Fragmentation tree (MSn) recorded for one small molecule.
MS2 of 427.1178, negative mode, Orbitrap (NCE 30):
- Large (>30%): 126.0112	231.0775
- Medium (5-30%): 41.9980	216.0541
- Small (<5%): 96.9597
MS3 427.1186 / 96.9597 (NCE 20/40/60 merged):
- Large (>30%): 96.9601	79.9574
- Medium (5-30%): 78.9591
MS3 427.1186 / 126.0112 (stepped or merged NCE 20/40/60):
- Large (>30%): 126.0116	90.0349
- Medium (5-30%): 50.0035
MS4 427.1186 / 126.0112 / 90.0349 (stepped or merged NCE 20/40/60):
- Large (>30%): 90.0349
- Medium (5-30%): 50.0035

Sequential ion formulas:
C21H20ClN4O4-, minus C15H15N3O4 gives C6H5ClN-, minus ClH gives C6H4N-
{"adduct": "[M-H]-", "formula": "C21H21ClN4O4", "smiles": "COc1ccc(-c2ccc(=O)n(CCNC(=O)Nc3ccccc3Cl)n2)cc1OC"}
